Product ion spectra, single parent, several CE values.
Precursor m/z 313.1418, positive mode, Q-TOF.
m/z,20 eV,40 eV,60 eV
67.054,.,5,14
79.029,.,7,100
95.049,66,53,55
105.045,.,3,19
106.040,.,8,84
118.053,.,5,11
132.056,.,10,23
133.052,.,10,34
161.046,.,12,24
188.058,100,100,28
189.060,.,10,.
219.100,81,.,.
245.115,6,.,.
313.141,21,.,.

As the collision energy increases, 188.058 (C8H6N5O+) gives way to 79.029 (C4H3N2+) as the dominant ion.
Which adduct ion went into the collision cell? [M+H]+
MS2 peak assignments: 219.100 C9H11N6O+; 188.058 C8H6N5O+; 105.045 C6H5N2+; 95.049 C6H7O+; 79.029 C4H3N2+; 67.054 C5H7+
So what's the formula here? C15H16N6O2
Give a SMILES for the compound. N(C)(C(=O)Nc1cnn(-c2ncccn2)c1)C(C)c1ccco1
